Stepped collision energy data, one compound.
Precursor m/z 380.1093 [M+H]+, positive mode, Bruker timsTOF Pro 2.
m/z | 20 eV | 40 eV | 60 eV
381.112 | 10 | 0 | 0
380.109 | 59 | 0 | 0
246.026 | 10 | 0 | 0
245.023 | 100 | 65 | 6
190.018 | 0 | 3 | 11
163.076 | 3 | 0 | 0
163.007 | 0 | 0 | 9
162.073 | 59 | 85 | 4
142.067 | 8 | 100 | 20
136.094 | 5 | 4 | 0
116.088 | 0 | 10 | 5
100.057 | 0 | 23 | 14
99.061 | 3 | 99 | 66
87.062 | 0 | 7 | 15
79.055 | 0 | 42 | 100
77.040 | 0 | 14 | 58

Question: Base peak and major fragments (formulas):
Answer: 245.023 C11H6ClN4O+; 162.073 C7H10F2NO+; 142.067 C7H9FNO+; 116.088 C6H11FN+; 100.057 C5H7FN+; 99.061 C6H8F+; 87.062 C5H8F+
Question: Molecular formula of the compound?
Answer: C17H16ClF2N5O
Question: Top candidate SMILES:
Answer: N#Cc1cc(Cl)ccc1-n1ccc(NC(=O)N2CCCC(F)(F)CC2)n1
